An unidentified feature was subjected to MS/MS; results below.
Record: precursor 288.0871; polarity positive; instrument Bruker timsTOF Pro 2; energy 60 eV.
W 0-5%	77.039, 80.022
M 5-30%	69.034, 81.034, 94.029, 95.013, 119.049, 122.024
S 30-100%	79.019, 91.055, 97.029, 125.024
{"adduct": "[M+H]+", "neutral_mass": "287.0794", "precursor_ion": "C15H14NO5+", "fragments": "125.024 C6H5O3+; 119.049 C8H7O+; 97.029 C5H5O2+; 95.013 C5H3O2+; 91.055 C7H7+; 81.034 C5H5O+; 79.019 C5H3O+; 69.034 C4H5O+", "diagnostic_ions": "91.055 = benzyl/tropylium; 77.039 = phenyl", "formula": "C15H13NO5", "rdbe": "10", "groups": "carboxylic acid, amide, benzene ring, furan", "smiles": "O=C(O)c1ccc(CNC(=O)C2Cc3ccccc3O2)o1"}
